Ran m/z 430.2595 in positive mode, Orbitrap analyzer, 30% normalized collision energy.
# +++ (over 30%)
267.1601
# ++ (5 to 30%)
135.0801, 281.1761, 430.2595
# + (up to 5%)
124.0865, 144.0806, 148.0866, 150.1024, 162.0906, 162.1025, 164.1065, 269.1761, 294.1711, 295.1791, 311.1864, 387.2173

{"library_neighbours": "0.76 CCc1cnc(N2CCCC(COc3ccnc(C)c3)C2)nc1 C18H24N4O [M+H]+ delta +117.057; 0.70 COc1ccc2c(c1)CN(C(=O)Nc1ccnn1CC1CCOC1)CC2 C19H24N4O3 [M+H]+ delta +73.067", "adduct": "[M+H]+", "neutral_mass": "429.2529", "candidate_formulas": "C26H39NS2 (-0.4 ppm), C26H31N5O (-1.5 ppm), C15H36FN7O4S (-2.6 ppm); 31 CHNOPSFCl formulas within 5 ppm", "formula": "C26H31N5O", "fragments": "387.2173 C24H27N4O+, 311.1864 C18H23N4O+, 294.1711 C17H20N5+, 281.1761 C17H21N4+, 267.1601 C16H19N4+, 162.1025 C9H12N3+, 148.0866 C8H10N3+, 135.0801 C9H11O+", "name": "1-{6-[(3-ETHOXYPHENYL)METHYL]-5H,6H,7H,8H-PYRIDO[4,3-D]PYRIMIDIN-2-YL}-4-PHENYLPIPERAZINE", "smiles": "c1c(CN2CCc3nc(N4CCN(c5ccccc5)CC4)ncc3C2)cccc1OCC"}
